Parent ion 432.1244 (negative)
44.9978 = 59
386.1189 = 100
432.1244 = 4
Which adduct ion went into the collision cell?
[M+HCOO]-
What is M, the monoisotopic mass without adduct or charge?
387.1262
Molecular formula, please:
C19H19ClFN5O
Which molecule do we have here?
N-[(3-CHLORO-4-FLUOROPHENYL)METHYL]-1-{[1,2,4]TRIAZOLO[4,3-A]PYRIDIN-3-YL}PIPERIDINE-4-CARBOXAMIDE
Elucidated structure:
O=C(NCc1ccc(F)c(Cl)c1)C1CCN(c2nnc3ccccn23)CC1
Instrument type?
Orbitrap ID-X
CE:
15% (normalized)
